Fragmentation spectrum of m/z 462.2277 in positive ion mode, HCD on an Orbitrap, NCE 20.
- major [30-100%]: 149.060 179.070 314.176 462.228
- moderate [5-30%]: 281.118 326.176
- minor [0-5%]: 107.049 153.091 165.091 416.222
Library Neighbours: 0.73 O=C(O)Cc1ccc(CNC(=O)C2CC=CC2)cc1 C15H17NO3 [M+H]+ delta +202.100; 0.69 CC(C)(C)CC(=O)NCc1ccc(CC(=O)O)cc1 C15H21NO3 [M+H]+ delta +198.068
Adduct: [M+H]+
Formula: C28H31NO5
Fragments: 314.176 C19H24NO3+, 179.070 C10H11O3+, 149.060 C9H9O2+
Rdbe: 14
Groups: carboxylic acid, amide, methoxy, benzene ring
Smiles: COc1cc(C(=O)N(CCCc2ccccc2)Cc2ccc(CC(=O)O)cc2)cc(OC)c1C
